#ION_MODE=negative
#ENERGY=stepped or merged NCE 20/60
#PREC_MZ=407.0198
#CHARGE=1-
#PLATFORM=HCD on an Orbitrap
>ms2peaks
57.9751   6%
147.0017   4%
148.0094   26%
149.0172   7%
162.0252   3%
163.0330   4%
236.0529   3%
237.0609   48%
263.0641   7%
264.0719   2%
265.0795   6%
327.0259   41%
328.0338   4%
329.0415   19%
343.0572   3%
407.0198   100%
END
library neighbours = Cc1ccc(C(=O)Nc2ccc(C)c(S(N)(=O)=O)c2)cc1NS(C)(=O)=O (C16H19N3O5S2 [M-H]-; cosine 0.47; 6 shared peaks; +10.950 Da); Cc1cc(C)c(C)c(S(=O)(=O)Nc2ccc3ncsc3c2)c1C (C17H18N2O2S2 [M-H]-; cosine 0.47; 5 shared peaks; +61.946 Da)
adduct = [M-H]-
formula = C17H16N2O4S3
rdbe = 11
smiles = CS(=O)(=O)c1nc2ccc(NS(=O)(=O)c3ccc4c(c3)CCC4)cc2s1
